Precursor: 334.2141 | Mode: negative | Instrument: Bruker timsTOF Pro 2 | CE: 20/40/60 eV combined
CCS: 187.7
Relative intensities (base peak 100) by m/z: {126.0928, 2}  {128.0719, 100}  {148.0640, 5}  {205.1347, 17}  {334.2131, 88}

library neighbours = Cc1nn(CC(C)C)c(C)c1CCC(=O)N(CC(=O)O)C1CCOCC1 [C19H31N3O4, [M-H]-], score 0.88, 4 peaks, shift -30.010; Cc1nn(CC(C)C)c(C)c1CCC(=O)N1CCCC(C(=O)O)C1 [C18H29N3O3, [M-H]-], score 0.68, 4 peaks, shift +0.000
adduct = [M-H]-
candidate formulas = C18H29N3O3 (+1.4 ppm), C11H26FN9O2 (+6.0 ppm), C18H29F4N (-6.7 ppm); 16 CHNOPSFCl formulas within 10 ppm
formula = C18H29N3O3
smiles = Cc1nn(CC(C)C)c(C)c1CCC(=O)N1CCCCC1C(=O)O
